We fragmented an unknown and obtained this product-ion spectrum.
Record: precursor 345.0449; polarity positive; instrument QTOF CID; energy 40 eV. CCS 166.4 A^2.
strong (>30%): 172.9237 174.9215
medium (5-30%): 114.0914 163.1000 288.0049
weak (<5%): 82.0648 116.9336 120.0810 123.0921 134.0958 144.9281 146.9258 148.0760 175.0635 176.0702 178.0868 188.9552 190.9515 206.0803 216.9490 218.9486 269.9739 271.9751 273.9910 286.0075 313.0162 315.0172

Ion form [M+H]+; neutral M computed as 345.0449 - 1.0073 = 344.0376.
Elemental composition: C13H17BrN2O4, +1.3 ppm, RDBE 6.
Fragment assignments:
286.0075 C11H13BrNO3+, loss of C2H5NO
178.0868 C10H12NO2+, loss of C3H6BrNO2
172.9237 C5H2BrO2+, loss of C8H16N2O2
163.1000 C10H13NO+, loss of C3H5BrNO3
114.0914 C6H12NO+, loss of C7H6BrNO3
Substructure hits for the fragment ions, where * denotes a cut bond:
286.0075 *C1(COC)CCCN1C(=O)c1coc(Br)c1
172.9237 *C(=O)c1coc(Br)c1
114.0914 *N1CCCC1(*)COC
Hit: 1-(5-bromofuran-3-carbonyl)-2-(methoxymethyl)-N-methylpyrrolidine-2-carboxamide, C13H17BrN2O4, CNC(=O)C1(COC)CCCN1C(=O)c1coc(Br)c1
